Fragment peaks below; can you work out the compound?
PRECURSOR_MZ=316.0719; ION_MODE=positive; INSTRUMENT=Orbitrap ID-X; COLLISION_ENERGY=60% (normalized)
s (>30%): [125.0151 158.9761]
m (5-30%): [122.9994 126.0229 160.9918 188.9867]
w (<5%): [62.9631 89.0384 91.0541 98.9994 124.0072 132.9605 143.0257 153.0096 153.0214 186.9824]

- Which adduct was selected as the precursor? [M+H]+
- Which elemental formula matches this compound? C12H15Cl2N5O
- Compound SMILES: c1c(Cl)cc(CNc2nnn(CCC)n2)c(OC)c1Cl
